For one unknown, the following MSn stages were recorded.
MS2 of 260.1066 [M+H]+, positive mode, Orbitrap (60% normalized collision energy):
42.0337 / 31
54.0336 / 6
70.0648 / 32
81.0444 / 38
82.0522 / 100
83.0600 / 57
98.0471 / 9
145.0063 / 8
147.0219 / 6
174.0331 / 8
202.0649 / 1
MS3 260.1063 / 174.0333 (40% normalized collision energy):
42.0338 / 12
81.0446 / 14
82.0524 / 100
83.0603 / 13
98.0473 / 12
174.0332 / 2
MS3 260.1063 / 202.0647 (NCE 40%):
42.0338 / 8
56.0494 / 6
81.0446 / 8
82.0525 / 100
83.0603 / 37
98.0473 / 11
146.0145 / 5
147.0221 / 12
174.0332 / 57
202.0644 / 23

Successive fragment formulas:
C10H18N3O3S+, minus C5H10O gives C5H8N3O2S+
C10H18N3O3S+, minus C3H6O gives C7H12N3O2S+
1. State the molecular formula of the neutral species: C10H17N3O3S
2. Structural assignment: CC1CN(S(=O)(=O)c2cn(C)cn2)CCCO1
